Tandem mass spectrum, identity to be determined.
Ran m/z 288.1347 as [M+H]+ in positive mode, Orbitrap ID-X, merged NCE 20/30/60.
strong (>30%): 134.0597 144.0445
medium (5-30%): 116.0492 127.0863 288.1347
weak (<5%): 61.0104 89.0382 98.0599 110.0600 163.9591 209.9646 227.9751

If [M+H]+ is correct, the neutral compound is 288.1347 - 1.0073 = 287.1274 Da.
Q: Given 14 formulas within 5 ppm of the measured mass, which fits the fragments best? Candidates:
C7H19ClFN7O2 +0.5 ppm, 83%
C8H17N9OS -0.9 ppm, 42%
C15H17N3O3 +1.5 ppm, 95%
C12H18FN3O4 -2.5 ppm, 36%
Preferred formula C15H17N3O3 -- +1.5 ppm, RDBE 9, strongest fragment support.
Interpretation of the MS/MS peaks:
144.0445 C9H6NO+, loss of C6H12N2O2
127.0863 C6H11N2O+, loss of C9H7NO2
116.0492 C8H6N+, loss of C7H12N2O3
98.0599 C5H8NO+, loss of C10H10N2O2
Spectrum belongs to 4-hydroxy-1-(1H-indole-7-carbonyl)piperidine-4-carboxamide (C15H17N3O3); structure given as NC(=O)C1(O)CCN(C(=O)c2cccc3cc[nH]c23)CC1.
